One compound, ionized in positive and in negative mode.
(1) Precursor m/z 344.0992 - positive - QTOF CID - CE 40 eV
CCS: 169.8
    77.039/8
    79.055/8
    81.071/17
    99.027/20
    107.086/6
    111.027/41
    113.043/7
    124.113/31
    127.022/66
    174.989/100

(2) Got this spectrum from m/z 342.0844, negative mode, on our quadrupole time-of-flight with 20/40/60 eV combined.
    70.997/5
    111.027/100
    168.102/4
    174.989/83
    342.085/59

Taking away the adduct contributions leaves 343.0919 from 344.0992 as [M+H]+, 343.0917 from 342.0844 as [M-H]-.
1. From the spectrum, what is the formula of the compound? C15H21NO4S2
2. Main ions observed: from the [M+H]+ precursor, 174.989 C6H7O2S2+; 124.113 C8H14N+; 111.027 C6H7S+; 99.027 C5H7S+; 81.071 C6H9+
3. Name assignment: 1-[(3,5-dimethylthiophen-2-yl)sulfonyl]-octahydro-1H-indole-2-carboxylic acid
4. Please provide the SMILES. Cc1cc(C)c(S(=O)(=O)N2C(C(=O)O)CC3CCCCC32)s1
